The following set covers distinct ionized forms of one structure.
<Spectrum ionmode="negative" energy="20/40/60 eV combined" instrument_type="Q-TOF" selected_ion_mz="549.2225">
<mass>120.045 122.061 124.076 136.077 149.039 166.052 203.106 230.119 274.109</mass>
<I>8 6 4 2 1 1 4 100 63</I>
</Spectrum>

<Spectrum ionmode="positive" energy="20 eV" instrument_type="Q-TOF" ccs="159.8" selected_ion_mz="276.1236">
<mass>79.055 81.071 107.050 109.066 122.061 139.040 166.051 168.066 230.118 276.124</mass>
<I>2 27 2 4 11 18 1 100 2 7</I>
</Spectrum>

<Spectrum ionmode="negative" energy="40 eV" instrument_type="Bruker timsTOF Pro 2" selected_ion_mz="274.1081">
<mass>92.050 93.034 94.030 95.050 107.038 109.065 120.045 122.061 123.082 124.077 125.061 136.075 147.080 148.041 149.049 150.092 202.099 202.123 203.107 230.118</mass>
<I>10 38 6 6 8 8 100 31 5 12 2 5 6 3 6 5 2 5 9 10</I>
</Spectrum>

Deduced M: 275.1149 from 549.2225 as [2M-H]-; 275.1163 from 276.1236 as [M+H]+; 275.1154 from 274.1081 as [M-H]-.
1. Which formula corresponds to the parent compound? C15H17NO4
2. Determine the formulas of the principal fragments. from the [M-H]- precursor, 124.077 C7H10NO-; 122.061 C7H8NO-; 120.045 C7H6NO-; 93.034 C6H5O-; 92.050 C6H6N-
3. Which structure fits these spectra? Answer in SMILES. C1C(C(=O)N2CCc3occc3C2C(=O)O)CC2CC12
